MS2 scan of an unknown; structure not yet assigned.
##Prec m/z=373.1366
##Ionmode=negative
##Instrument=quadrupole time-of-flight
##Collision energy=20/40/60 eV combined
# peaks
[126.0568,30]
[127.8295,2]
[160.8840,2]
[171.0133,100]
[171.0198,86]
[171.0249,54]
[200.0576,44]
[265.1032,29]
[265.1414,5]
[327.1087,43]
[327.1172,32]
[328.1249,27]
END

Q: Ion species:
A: [M-H]-
Q: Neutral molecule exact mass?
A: 374.1442
Q: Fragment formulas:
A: 327.1172 C18H16FN2O3-, 327.1087 C19H15F2NO2-, 200.0576 C11H8N2O2-
Q: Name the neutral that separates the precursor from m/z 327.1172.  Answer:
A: C2H3F
Q: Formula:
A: C20H20F2N2O3
Q: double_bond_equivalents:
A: 11
Q: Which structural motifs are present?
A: amide; lactam; methoxy; benzene ring; aryl fluoride
Q: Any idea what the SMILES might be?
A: COC(C(=O)NC(C)c1ccc2c(c1)CCC(=O)N2)c1cc(F)cc(F)c1
